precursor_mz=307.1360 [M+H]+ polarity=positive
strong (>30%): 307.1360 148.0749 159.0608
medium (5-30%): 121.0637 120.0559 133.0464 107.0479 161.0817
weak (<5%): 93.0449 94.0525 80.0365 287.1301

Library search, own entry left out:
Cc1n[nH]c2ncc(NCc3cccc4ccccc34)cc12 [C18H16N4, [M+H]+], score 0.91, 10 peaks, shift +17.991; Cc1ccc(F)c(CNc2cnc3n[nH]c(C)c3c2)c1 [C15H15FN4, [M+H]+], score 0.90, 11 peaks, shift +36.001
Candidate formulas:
C15H16F2N4O (-1.6 ppm), C18H15FN4 (+2.1 ppm), C16H25Cl2F (-9.8 ppm); 36 CHNOPSFCl formulas within 10 ppm
Identify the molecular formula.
C18H15FN4
For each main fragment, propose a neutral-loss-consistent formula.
287.1301 C18H15N4+, 161.0817 C8H9N4+, 159.0608 C11H8F+, 148.0749 C7H8N4+, 120.0559 C6H6N3+
Which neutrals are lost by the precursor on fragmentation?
FH (hydrogen fluoride) to 287.1301
Translate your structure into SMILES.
Cc1n[nH]c2ncc(NCc3ccc(F)c4ccccc34)cc12
What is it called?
N-[(4-fluoronaphthalen-1-yl)methyl]-3-methyl-1H-pyrazolo[3,4-b]pyridin-5-amine
Instrument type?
Bruker timsTOF Pro 2
Which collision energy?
20/40/60 eV combined
CCS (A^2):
175.2
